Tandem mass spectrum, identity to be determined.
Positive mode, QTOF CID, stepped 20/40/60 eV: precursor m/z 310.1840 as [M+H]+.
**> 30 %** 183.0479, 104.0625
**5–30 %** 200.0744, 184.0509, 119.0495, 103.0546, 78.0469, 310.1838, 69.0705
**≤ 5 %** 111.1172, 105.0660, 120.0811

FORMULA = C17H27NO2S
SMILES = c1ccc(CNC(CCC)C2CCC2)cc1CS(C)(=O)=O
